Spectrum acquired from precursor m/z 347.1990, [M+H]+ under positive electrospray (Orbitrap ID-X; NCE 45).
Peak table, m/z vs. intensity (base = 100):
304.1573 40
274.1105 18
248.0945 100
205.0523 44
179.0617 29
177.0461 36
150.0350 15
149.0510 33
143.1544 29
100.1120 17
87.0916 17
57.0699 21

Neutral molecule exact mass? 346.1917
Formula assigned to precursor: C17H24FN6O+
What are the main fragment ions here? 304.1573 C15H19FN5O+, 248.0945 C11H11FN5O+, 205.0523 C9H6FN4O+, 143.1544 C8H19N2+, 57.0699 C4H9+
How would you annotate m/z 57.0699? C4H9+
What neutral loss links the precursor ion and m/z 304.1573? C2H5N
Any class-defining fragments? 57.0699 = butyl cation
Neutral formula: C17H23FN6O
Number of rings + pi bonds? 9
Q: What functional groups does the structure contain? amide, tertiary amine, aniline nitrogen, benzene ring, piperazine, aryl fluoride
Resolved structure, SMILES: CC(C)CN1CCN(C(=O)c2n[nH]nc2Nc2ccccc2F)CC1
Which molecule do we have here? {5-[(2-fluorophenyl)amino]-1H-1,2,3-triazol-4-yl}[4-(2-methylpropyl)piperazin-1-yl]methanone
